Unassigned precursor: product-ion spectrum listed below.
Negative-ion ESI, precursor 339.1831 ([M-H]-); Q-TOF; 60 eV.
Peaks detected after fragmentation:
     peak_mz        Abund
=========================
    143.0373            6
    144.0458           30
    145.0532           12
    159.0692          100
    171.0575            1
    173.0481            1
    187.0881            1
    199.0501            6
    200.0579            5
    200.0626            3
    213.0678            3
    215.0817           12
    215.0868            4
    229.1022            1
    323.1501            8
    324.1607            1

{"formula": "C19H24N4O2", "smiles": "C(C)n1cc(CN(CC)C(=O)c2ccc3c(c2)C(C)(C)C(=O)N3)cn1"}
